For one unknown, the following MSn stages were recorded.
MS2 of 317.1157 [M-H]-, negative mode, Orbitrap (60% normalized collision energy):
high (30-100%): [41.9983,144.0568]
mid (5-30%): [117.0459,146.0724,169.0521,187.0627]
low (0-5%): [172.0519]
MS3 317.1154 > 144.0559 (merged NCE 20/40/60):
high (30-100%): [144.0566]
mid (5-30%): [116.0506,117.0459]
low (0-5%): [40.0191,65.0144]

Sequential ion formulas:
C17H13N6O- -(C9H7N3O)-> C8H6N3-
1. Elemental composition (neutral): C17H14N6O
2. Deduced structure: O=C(NCc1nc2ccccc2[nH]1)c1cc(-c2ccncc2)n[nH]1
